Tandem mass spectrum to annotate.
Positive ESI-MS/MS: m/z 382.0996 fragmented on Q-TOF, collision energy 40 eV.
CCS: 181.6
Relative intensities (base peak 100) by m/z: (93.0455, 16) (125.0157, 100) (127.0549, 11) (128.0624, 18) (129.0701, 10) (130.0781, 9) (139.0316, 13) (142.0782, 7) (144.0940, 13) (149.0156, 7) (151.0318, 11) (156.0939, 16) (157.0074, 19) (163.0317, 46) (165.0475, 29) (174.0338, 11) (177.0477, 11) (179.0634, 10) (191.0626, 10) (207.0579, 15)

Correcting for [M+H]+, the parent compound comes out at 382.0996 - 1.0073 = 381.0923 Da.
Formula: C17H20ClN3O3S, +2.4 ppm, RDBE 9 (one of 151 candidates at 10 ppm).
Product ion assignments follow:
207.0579 C12H12ClO+, loss of C5H9N3O2S
157.0074 C5H5N2O2S+, loss of C12H16ClNO
156.0939 C12H12+, loss of C5H9ClN3O3S
144.0940 C11H12+, loss of C6H9ClN3O3S
128.0624 C10H8+, loss of C7H13ClN3O3S
125.0157 C7H6Cl+, loss of C10H15N3O3S; chlorobenzyl
93.0455 C5H5N2+, loss of C12H16ClNO3S
Observed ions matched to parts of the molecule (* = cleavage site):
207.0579 *CC1(c2cccc(Cl)c2)CCOCC1
157.0074 *c1ncccc1S(N)(=O)=O
93.0455 *Nc1ncccc1*
Matched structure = 2-({[4-(3-chlorophenyl)oxan-4-yl]methyl}amino)pyridine-3-sulfonamide, C17H20ClN3O3S, NS(=O)(=O)c1cccnc1NCC1(c2cccc(Cl)c2)CCOCC1
